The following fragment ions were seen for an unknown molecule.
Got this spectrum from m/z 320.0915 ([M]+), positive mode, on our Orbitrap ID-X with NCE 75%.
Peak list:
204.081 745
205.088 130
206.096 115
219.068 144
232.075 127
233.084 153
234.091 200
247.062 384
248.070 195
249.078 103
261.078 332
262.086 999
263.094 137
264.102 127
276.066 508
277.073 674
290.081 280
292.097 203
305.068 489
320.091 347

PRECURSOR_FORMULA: C19H14NO4+
Assign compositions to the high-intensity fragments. 305.068 C18H11NO4+; 277.073 C17H11NO3+; 276.066 C17H10NO3+; 262.086 C17H12NO2+; 204.081 C15H10N+
What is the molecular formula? C19H14NO4+
So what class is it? Alkaloids and derivatives / Protoberberine alkaloids and derivatives
Functional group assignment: benzene ring, pyridine
Structure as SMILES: c1c2c(cc3c1OCO3)-c1cc3cc4c(cc3c[n+]1CC2)OCO4
Any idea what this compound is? Pseudocoptisine
